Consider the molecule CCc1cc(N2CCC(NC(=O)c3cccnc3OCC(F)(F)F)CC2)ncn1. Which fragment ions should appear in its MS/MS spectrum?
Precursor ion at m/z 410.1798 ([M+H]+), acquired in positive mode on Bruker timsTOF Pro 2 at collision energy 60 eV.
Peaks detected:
strong (>30%): 204.028 [C8H5F3NO2+] 136.088
medium (5-30%): 233.140 205.146 190.135 176.033 [C7H5F3NO+] 162.104 150.104 124.088 96.025
Collision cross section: 198.8
